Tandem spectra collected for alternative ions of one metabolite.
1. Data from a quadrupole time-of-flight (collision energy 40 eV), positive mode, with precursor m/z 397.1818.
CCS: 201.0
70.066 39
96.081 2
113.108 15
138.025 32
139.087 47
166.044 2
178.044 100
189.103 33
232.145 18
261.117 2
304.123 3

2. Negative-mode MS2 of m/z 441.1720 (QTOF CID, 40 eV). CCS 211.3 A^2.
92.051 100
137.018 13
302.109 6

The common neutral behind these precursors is 396.1745 from 397.1818 as [M+H]+, 396.1738 from 441.1720 as [M+HCOO]-.
What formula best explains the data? C20H24N6OS. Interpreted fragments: from the [M+H]+ precursor, 189.103 C11H13N2O+, 178.044 C8H8N3S+, 139.087 C7H11N2O+, 138.025 C6H6N2S+, 70.066 C4H8N+. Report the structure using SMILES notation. Cn1cc(-c2csc(CN3CCC(NC(=O)Nc4ccccc4)CC3)n2)cn1. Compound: 3-(1-{[4-(1-methyl-1H-pyrazol-4-yl)-1,3-thiazol-2-yl]methyl}piperidin-4-yl)-1-phenylurea.
